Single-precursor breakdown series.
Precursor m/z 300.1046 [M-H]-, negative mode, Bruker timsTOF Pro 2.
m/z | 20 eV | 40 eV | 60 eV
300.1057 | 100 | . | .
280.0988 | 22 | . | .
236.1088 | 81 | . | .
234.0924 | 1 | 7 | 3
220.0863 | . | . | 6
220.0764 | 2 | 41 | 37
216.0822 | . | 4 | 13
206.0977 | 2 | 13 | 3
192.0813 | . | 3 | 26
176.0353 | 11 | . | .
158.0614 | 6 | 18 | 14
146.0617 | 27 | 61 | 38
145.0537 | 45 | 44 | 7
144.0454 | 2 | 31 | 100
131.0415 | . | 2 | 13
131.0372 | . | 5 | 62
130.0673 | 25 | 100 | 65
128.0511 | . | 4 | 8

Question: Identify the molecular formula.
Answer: C17H16FNO3
Question: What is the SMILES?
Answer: CC(C(=O)NCc1cccc(C(=O)O)c1)c1ccccc1F
